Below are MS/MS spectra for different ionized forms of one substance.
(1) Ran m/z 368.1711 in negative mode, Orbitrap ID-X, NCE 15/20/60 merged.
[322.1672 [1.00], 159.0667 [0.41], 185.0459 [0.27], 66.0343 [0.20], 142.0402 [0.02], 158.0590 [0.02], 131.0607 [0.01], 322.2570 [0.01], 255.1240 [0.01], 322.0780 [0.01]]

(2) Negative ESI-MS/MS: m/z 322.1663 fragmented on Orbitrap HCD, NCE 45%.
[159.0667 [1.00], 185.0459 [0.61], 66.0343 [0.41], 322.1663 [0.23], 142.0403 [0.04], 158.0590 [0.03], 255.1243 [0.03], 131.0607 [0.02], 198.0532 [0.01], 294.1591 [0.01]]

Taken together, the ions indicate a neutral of 323.1729 from 368.1711 as [M+HCOO]-; 323.1736 from 322.1663 as [M-H]-.
formula	C18H21N5O
fragments	from the [M+HCOO]- precursor, 322.1672 C18H20N5O-; 185.0459 C9H5N4O-; 159.0667 C8H7N4-; 66.0343 C4H4N-
smiles	CC(C)CC(C(=O)Nc1cccc(-c2ncn[nH]2)c1)n1cccc1
